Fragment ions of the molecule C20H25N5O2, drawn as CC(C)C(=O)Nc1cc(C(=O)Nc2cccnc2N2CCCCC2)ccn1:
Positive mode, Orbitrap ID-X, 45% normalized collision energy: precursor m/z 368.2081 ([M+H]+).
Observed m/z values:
strong (>30%): 176.1179 [C10H14N3+] 191.0811 [C10H11N2O2+]
medium (5-30%): 43.0540 [C3H7+] 71.0489 [C4H7O+] 95.0599 [C5H7N2+] 121.0391 [C6H5N2O+] 121.0755 [C7H9N2+] 135.0914 [C8H11N2+] 148.0864 [C8H10N3+] 163.0862 [C9H11N2O+] 165.1018 [C9H13N2O+] 172.0865 [C10H10N3+] 173.0945 [C10H11N3+] 174.1021 [C10H12N3+] 204.1126 [C11H14N3O+] 213.0771 [C11H9N4O+] 280.1553 [C16H18N5+] 298.1664 [C16H20N5O+] 350.1971 [C20H24N5O+] 368.2078 [C20H26N5O2+]
